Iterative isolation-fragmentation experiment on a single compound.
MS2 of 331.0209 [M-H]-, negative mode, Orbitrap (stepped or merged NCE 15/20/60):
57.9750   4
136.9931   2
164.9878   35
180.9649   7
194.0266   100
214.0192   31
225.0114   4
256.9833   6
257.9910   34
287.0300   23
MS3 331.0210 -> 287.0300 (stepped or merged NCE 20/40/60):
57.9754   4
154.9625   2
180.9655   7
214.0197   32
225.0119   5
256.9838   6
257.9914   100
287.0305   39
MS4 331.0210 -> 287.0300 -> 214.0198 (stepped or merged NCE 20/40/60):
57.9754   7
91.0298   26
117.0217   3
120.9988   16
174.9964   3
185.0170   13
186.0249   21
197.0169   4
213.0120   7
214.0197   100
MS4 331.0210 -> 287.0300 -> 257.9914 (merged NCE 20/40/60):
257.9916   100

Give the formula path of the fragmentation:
C15H11N2O3S2- -(CO2)-> C14H11N2OS2- -(C2H5)-> C12H6N2OS2-
1. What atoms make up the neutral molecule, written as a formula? C15H12N2O3S2
2. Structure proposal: CCOc1ccc2nc(Sc3ncccc3C(=O)O)sc2c1
